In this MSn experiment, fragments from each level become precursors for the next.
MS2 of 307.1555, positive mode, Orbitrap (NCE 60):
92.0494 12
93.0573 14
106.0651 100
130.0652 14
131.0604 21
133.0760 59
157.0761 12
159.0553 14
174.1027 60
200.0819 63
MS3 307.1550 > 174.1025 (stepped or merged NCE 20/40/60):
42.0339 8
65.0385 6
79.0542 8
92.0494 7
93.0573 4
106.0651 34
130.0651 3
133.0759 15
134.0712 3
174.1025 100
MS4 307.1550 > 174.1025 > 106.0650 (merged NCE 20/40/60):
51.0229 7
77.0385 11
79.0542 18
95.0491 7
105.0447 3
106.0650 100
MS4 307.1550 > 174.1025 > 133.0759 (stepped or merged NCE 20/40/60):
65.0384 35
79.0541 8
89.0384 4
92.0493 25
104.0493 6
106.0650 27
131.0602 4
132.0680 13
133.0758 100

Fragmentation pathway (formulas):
C18H19N4O+ -(C8H7NO)-> C10H12N3+ -(C3H4N2)-> C7H8N+
C18H19N4O+ -(C8H7NO)-> C10H12N3+ -(C2H3N)-> C8H9N2+
adduct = [M+H]+
formula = C18H18N4O
smiles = Cc1ccc(NC(=O)Nc2cc(C)nn2-c2ccccc2)cc1
